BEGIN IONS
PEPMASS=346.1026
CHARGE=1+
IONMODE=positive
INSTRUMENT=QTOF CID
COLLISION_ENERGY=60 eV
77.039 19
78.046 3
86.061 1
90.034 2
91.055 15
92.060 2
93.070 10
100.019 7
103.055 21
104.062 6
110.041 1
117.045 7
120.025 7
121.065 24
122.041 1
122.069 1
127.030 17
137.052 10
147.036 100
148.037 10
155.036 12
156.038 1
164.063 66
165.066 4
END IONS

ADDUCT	[M+H]+
FORMULA	C17H16FN3O2S
GROUPS	sulfone; benzene ring; pyrimidine; aryl fluoride
SMILES	CC(Nc1ncnc2c(F)cccc12)c1ccc(S(C)(=O)=O)cc1
